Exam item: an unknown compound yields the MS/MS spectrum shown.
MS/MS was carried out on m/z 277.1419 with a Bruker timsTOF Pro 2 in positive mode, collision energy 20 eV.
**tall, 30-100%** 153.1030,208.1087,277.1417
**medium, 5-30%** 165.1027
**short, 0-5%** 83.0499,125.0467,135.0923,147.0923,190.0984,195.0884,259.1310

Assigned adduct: [M+H]+. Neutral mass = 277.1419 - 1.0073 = 276.1346 Da.
Got 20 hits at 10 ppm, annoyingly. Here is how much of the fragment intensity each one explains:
C9H17FN6O3 0.0 ppm, 100%
C12H16N6O2 +4.2 ppm, 100%
C12H24N2OS2 +5.9 ppm, 77%
C9H20N6O2S -8.0 ppm, 97%
Result: C12H16N6O2 (+4.2 ppm, RDBE 8). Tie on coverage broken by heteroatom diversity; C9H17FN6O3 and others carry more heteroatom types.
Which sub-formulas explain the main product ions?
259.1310 C12H15N6O+, loss of water (H2O)
208.1087 C10H14N3O2+, loss of C2H3N3
165.1027 C9H13N2O+, loss of C3H4N4O
153.1030 C8H13N2O+, loss of C4H4N4O
Assigned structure Cn1ccnc1C1OCCC1CNC(=O)c1nc[nH]n1; molecular formula C12H16N6O2.
